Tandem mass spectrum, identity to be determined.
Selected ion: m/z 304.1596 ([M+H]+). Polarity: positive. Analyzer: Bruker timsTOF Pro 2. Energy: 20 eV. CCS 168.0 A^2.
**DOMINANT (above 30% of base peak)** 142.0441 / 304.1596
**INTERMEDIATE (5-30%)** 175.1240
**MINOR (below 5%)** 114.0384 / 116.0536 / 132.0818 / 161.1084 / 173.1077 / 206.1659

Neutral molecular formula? C15H21N5S. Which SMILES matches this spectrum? CN(Cc1csnn1)CC1CCN(C)C1c1cccnc1.
